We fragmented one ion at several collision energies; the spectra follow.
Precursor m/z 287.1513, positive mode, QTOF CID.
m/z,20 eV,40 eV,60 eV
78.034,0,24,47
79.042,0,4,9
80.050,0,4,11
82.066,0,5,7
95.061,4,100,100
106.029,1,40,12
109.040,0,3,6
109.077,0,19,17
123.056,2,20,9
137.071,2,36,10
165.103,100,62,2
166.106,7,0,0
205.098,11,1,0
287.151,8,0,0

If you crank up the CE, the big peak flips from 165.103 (C9H13N2O+) to 95.061 (C5H7N2+).
Anyone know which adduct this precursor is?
[M+H]+
Give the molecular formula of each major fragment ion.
205.098 C11H13N2O2+, 165.103 C9H13N2O+, 137.071 C7H9N2O+, 123.056 C6H7N2O+, 109.077 C6H9N2+, 106.029 C6H4NO+, 95.061 C5H7N2+, 80.050 C5H6N+
Empirical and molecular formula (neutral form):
C15H18N4O2
Which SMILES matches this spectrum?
Cn1cc(C2OCCCC2NC(=O)c2ccncc2)cn1
Compound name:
N-[(2R,3S)-2-(1-methyl-1H-pyrazol-4-yl)oxan-3-yl]pyridine-4-carboxamide
